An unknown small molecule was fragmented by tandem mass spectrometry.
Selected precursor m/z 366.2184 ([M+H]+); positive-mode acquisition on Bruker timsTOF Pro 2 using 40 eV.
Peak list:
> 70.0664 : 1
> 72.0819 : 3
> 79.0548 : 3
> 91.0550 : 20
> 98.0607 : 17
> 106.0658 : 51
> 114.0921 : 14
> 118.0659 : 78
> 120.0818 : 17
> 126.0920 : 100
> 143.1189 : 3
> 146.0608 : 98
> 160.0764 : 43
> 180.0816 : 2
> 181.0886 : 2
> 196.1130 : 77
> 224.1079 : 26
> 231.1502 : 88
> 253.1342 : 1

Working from [M+H]+: M = 366.2184 - 1.0073 = 365.2111 Da.
Within 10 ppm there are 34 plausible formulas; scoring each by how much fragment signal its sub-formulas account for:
C19H28FN3O3 -0.9 ppm, 82%
C22H27N3O2 +2.2 ppm, 99%
C20H32NO3P -2.3 ppm, 68%
C15H24FN9O +6.4 ppm, 95%
C19H31N3O2S -7.0 ppm, 83%
The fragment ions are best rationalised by C22H27N3O2 (delta +2.2 ppm, RDBE 11).
With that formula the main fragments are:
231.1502 C14H19N2O+, loss of C8H9NO
224.1079 C15H14NO+, loss of C7H14N2O
196.1130 C14H14N+, loss of C8H14N2O2
160.0764 C10H10NO+, loss of C12H18N2O
146.0608 C9H8NO+, loss of C13H20N2O
126.0920 C7H12NO+, loss of C15H16N2O
118.0659 C8H8N+, loss of C14H20N2O2
106.0658 C7H8N+, loss of C15H20N2O2
91.0550 C7H7+, loss of C15H21N3O2; benzyl/tropylium
Fragmentation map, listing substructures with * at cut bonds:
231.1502 *C(NCCC(=O)N1CCCC1)c1ccccc1
224.1079 *C(C(=O)Nc1ccc(C)cc1)c1ccccc1
126.0920 *CCC(=O)N1CCCC1
118.0659 *CNC(*)c1ccccc1
So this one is N-(4-methylphenyl)-2-{[3-oxo-3-(pyrrolidin-1-yl)propyl]amino}-2-phenylacetamide, C22H27N3O2, with SMILES Cc1ccc(NC(=O)C(NCCC(=O)N2CCCC2)c2ccccc2)cc1.
